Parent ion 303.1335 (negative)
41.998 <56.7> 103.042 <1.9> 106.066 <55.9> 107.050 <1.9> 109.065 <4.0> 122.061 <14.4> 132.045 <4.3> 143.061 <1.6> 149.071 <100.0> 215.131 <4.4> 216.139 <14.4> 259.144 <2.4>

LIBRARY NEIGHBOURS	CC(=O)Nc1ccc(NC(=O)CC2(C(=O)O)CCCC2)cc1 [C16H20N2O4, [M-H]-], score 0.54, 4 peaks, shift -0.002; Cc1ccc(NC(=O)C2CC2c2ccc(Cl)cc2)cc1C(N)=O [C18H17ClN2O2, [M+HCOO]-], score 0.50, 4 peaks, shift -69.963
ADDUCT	[M-H]-
FORMULA	C16H20N2O4
PRECURSOR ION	C16H19N2O4-
GROUPS	carboxylic acid; amide; benzene ring
SMILES	NC(=O)Cc1ccc(NC(=O)C2CCCC(C(=O)O)C2)cc1
INSTRUMENT	Orbitrap ID-X
COLLISION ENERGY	NCE 60
